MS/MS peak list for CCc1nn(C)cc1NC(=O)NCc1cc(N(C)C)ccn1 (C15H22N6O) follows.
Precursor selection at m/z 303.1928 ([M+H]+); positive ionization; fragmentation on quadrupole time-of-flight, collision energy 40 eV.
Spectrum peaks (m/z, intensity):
n	m/z	相対強度	帰属
1	108.081	42
2	135.092	999	C8H11N2+
3	152.083	36	C7H10N3O+
4	152.119	452	C8H14N3+
5	178.098	256	C9H12N3O+
CCS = 178.7
